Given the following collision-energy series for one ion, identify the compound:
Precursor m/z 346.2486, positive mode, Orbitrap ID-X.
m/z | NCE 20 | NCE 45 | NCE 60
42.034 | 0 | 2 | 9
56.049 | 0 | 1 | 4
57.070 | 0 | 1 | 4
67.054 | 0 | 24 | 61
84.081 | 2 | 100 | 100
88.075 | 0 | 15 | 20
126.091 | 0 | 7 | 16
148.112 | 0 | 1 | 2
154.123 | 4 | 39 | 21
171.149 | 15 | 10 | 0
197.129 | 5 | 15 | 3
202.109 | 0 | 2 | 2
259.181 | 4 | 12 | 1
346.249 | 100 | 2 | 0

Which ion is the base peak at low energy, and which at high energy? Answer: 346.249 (C20H32N3O2+) and 84.081 (C5H10N+), respectively.
Note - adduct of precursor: [M+H]+
Peak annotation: 259.181 C16H23N2O+, 197.129 C10H17N2O2+, 171.149 C9H19N2O+, 154.123 C9H16NO+, 126.091 C7H12NO+, 88.075 C4H10NO+, 84.081 C5H10N+, 67.054 C5H7+
Formula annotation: C20H31N3O2
Deduced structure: C(C)(C)(C)c1ccc(NC(=O)NCC2(N3CCOCC3)CCC2)cc1
